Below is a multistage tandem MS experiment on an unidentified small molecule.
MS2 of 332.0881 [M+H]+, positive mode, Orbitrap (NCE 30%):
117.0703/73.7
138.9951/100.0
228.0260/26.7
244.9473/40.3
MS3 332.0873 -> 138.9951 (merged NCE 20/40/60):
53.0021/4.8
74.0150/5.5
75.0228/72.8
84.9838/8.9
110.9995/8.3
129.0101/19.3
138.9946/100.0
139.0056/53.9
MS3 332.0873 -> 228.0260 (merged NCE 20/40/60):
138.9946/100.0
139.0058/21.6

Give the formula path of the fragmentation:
C18H19ClNOS+ -(C11H15NS)-> C7H4ClO+
C18H19ClNOS+ -(C8H8)-> C10H11ClNOS+
FORMULA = C18H18ClNOS
SMILES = O=C(c1ccccc1Cl)N1CCSC(c2ccccc2)CC1
